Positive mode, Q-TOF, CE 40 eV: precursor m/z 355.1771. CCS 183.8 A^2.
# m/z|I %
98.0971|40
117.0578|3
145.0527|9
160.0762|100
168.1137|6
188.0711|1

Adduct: [M+H]+
Neutral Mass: 354.1692
Formula: C19H22N4O3
Smiles: COc1ccc2[nH]cc(CC(=O)N3CCCCCC3c3ncon3)c2c1
